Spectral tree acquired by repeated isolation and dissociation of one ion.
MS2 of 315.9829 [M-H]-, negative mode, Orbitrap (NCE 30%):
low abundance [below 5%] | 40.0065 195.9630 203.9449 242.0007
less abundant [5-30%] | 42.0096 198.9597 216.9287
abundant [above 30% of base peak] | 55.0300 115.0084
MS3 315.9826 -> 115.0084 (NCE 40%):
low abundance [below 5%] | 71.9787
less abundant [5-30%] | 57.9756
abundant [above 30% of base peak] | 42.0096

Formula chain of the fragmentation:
C10H8Cl2N5OS- -(C8H5Cl2NO)-> C2H3N4S-
FORMULA	C10H9Cl2N5OS
SMILES	Cn1nnnc1SCC(=O)Nc1ccc(Cl)cc1Cl
NAME	N-(2,4-dichlorophenyl)-2-[(1-methyl-1H-tetrazol-5-yl)sulfanyl]acetamide
